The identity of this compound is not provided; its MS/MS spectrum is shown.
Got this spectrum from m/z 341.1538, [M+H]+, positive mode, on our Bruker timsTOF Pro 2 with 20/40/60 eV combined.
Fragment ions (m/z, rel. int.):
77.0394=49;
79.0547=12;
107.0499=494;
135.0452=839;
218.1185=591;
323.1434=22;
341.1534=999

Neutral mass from [M+H]+: 341.1538 - 1.0073 = 340.1465 Da.
Candidate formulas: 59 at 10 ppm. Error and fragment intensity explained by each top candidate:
C11H19F3N6O3 -1.6 ppm, 100%
C14H18F2N6O2 +1.7 ppm, 100%
C16H24N2O4S +2.5 ppm, 100%
Candidates C16H24N2O4S and C11H19F3N6O3 explain the spectrum equally; C16H24N2O4S is correct (+2.5 ppm, RDBE 6).
Fragments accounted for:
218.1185 C13H16NO2+, loss of C3H9NO2S
135.0452 C8H7O2+, loss of C8H18N2O2S
107.0499 C7H7O+, loss of C9H18N2O3S
77.0394 C6H5+, loss of C10H20N2O4S; phenyl
Pieces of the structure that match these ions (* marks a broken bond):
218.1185 *C1CCN(Cc2ccc(C(=O)O)cc2)CC1
135.0452 *Cc1ccc(C(=O)O)cc1
107.0499 *C(=O)c1ccc(*)cc1
77.0394 *c1ccc(*)cc1
The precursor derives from 4-{[4-(propane-1-sulfonamido)piperidin-1-yl]methyl}benzoic acid (C16H24N2O4S), SMILES OC(=O)c1ccc(CN2CCC(NS(=O)(=O)CCC)CC2)cc1.
